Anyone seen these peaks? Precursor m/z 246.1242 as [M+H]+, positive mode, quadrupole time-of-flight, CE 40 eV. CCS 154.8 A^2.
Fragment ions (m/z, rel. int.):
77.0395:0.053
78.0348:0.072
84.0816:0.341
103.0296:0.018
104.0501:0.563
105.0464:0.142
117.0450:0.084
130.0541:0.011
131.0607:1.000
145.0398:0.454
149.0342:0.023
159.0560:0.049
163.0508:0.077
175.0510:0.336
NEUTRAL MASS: 245.1164
PRECURSOR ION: C13H16N3O2+
FRAGMENTS: 175.0510 C9H7N2O2+; 163.0508 C8H7N2O2+; 159.0560 C9H7N2O+; 145.0398 C8H5N2O+; 131.0607 C8H7N2+; 117.0450 C7H5N2+; 84.0816 C5H10N+
NEUTRAL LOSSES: C4H9N (pyrrolidine) to 175.0510
FORMULA: C13H15N3O2
RDBE: 8
GROUPS: carboxylic acid, tertiary amine, pyridine, pyrrolidine, imidazole
SMILES: O=C(O)c1cccn2cc(CN3CCCC3)nc12
NAME: 2-(pyrrolidin-1-ylmethyl)imidazo[1,2-a]pyridine-8-carboxylic acid
